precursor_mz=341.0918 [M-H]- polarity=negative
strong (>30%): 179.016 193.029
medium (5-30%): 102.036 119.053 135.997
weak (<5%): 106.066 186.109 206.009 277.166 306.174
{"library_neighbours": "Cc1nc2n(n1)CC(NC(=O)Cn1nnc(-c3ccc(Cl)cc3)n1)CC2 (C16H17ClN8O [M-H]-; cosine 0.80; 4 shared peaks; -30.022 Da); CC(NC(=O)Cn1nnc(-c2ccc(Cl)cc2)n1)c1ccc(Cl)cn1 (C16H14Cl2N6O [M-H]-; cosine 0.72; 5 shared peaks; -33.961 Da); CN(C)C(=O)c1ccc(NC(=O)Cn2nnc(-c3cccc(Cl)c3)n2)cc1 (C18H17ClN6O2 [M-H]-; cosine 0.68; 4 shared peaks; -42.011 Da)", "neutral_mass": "342.0996", "formula": "C16H15ClN6O", "fragments": "193.029 C8H6ClN4-, 179.016 C7H4ClN4-, 106.066 C7H8N-, 102.036 C7H4N-", "smiles": "Cc1cccnc1CNC(=O)Cn1nnc(-c2ccc(Cl)cc2)n1", "instrument": "Bruker timsTOF Pro 2", "collision_energy": "stepped 20/40/60 eV", "ccs": "183.9"}
